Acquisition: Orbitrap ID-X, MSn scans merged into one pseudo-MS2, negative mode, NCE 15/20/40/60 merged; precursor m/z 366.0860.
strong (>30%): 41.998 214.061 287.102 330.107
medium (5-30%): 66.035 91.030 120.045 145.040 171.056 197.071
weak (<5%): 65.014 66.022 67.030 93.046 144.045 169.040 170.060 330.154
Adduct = [M+Cl]-
Formula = C16H17N3O5
Precursor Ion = C16H17ClN3O5-
Fragments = 287.102 C15H15N2O4-, 91.030 C5H3N2-, 41.998 CNO-
Class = Pyrimidine 2-deoxyribonucleosides
Smiles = C1(CO)OC(n2ccc(NC(=O)c3ccccc3)nc2=O)CC1O
Name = N4-Benzoyl-2'-deoxycytidine
